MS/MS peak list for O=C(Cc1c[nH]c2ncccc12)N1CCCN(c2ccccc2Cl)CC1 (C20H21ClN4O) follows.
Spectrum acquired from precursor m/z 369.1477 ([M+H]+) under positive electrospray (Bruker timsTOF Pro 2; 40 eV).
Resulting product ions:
**DOMINANT [above 30% of base peak]** 131.0612
**INTERMEDIATE [5-30%]** 119.0611, 154.0425, 159.0558, 161.0720, 183.0690, 208.0761, 211.1000, 369.1494
**MINOR [below 5%]** 104.0499, 133.0763, 145.0771, 157.0771, 168.0580, 202.0991, 235.0619
Collision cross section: 257.6
